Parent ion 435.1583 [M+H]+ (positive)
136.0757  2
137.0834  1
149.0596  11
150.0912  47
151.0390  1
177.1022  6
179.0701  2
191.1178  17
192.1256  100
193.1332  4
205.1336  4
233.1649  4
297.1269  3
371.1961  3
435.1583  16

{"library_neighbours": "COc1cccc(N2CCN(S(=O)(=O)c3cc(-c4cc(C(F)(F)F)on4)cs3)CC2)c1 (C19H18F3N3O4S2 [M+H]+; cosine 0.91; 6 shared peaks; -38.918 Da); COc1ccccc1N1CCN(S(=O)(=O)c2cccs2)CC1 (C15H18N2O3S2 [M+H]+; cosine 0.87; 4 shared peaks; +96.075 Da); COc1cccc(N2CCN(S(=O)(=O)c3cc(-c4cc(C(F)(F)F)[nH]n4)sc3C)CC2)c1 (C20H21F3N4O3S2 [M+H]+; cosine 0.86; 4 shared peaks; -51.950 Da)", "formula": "C21H26N2O6S", "smiles": "COc1cccc(N2CCN(S(=O)(=O)CCCOc3ccc4c(c3)OCO4)CC2)c1", "instrument": "Orbitrap ID-X", "collision_energy": "NCE 30%"}
